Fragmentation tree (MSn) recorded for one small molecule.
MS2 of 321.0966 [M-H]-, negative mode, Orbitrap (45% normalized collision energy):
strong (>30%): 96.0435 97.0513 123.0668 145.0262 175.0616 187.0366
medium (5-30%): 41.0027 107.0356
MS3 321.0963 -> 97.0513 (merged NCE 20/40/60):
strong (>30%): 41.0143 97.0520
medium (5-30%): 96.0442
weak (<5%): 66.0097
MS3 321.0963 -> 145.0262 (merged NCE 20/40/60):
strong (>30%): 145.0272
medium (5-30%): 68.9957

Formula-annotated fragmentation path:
C15H12F3N4O- -(C12H7F3O)-> C3H5N4-
C15H12F3N4O- -(C8H8N4O)-> C7H4F3-
formula	C15H13F3N4O
smiles	Cc1nc(NCc2ccc(-c3cccc(C(F)(F)F)c3)o2)n[nH]1
